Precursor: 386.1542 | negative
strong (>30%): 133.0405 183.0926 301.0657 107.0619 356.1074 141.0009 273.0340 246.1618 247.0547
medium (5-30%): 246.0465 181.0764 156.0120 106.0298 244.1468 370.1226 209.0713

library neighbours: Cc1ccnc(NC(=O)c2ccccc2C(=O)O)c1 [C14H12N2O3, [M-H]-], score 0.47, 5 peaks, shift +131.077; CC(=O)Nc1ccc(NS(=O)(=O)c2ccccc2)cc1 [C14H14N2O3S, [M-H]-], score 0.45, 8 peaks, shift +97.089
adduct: [M-H]-
candidate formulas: C20H25N3O3S (-0.5 ppm), C11H25N5O10 (+3.4 ppm), C17H24ClF2N5O (-5.9 ppm), C13H25F3N5O3P (-8.4 ppm), C14H25ClF3N5O2 (-8.8 ppm); 96 CHNOPSFCl formulas within 10 ppm
formula: C20H25N3O3S
smiles: CC1CC(C(=O)Nc2cccc(NS(=O)(=O)c3ccccc3)c2)CCN1C
instrument: Bruker timsTOF Pro 2
collision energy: 60 eV
ccs: 191.9
